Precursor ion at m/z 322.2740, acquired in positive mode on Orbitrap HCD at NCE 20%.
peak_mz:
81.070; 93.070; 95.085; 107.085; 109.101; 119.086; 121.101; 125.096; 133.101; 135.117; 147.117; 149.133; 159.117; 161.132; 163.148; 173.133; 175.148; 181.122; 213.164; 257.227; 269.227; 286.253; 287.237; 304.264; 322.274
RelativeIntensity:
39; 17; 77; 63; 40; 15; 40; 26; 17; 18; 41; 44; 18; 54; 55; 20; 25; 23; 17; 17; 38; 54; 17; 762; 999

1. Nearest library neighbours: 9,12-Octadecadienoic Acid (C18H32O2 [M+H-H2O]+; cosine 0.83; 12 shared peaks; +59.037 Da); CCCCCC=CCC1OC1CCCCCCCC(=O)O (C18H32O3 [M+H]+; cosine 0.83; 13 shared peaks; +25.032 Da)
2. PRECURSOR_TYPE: [M+H]+
3. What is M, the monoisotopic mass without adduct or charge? 321.2668
4. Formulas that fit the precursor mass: C20H35NO2 (-0.2 ppm), C13H35N7S (-2.3 ppm), C13H32FN7O (+4.6 ppm); 5 CHNOPSFCl formulas within 5 ppm
5. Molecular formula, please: C20H35NO2
6. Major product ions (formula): 304.264 C20H34NO+, 286.253 C20H32N+, 163.148 C12H19+, 161.132 C12H17+, 149.133 C11H17+, 147.117 C11H15+, 107.085 C8H11+, 95.085 C7H11+
7. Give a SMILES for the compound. C=C1CCC2C(CN)C(C3(C)CCC(O)CC3CO)CCC12C
8. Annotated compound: rosiptor
